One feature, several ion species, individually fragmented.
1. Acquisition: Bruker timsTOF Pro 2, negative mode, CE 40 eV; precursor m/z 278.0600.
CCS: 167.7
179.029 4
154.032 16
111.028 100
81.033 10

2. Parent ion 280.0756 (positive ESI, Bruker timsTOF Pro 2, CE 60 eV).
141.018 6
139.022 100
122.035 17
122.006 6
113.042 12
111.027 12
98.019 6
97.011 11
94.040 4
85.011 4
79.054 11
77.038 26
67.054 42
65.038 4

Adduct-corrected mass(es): 279.0673 from 278.0600 as [M-H]-, 279.0683 from 280.0756 as [M+H]+.
FORMULA: C12H13N3O3S
FRAGMENTS: from the [M-H]- precursor, 154.032 C7H8NOS-, 111.028 C6H7S-
SMILES: Cc1cc(C(=O)Nc2ccn(CC(=O)O)n2)sc1C
